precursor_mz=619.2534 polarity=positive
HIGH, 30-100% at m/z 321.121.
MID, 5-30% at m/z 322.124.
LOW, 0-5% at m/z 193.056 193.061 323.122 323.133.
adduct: [2M+Na]+
formula: C17H18N2O3
fragments: 321.121 C17H18N2NaO3+
groups: amide, benzene ring, pyrrolidine
smiles: Cc1cc(COCC(=O)N2C3CCC2c2ccccc23)no1
instrument: Bruker timsTOF Pro 2
collision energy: 40 eV
ccs: 247.3
